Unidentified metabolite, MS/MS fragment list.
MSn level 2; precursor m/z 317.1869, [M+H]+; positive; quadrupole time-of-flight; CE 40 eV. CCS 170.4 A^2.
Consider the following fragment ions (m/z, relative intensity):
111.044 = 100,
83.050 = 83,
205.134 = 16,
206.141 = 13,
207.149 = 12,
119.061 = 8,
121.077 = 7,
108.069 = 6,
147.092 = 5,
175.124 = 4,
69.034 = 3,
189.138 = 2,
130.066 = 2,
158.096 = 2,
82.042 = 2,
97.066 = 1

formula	C18H24N2O3
rdbe	8
groups	alcohol, aniline nitrogen, benzene ring, piperidine, furan
smiles	OCc1ccc(CNc2ccccc2N2CCC(CO)CC2)o1
name	{5-[({2-[4-(hydroxymethyl)piperidin-1-yl]phenyl}amino)methyl]furan-2-yl}methanol
